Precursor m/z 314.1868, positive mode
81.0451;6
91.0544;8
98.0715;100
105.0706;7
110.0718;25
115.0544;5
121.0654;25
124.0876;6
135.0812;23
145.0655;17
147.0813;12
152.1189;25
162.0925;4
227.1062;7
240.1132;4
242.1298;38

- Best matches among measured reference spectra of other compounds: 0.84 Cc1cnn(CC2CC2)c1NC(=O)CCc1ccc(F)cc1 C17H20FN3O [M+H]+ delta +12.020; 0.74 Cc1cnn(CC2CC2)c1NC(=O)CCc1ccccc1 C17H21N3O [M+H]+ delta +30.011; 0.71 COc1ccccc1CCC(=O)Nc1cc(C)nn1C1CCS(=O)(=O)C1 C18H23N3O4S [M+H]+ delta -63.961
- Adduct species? [M+H]+
- Uncharged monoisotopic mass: 313.1790
- Predicted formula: C18H23N3O2
- Determine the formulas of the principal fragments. 242.1298 C14H16N3O+, 152.1189 C8H14N3+, 121.0654 C8H9O+, 110.0718 C5H8N3+, 98.0715 C4H8N3+
- Marker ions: 91.0544 = benzyl/tropylium
- Please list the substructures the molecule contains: amide, methoxy, benzene ring, pyrazole
- Structure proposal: c1(NC(=O)CCc2cccc(OC)c2)c(C)cnn1CC1CC1
- Instrument: Bruker timsTOF Pro 2
- Which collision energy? 40 eV
- Collision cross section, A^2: 174.8
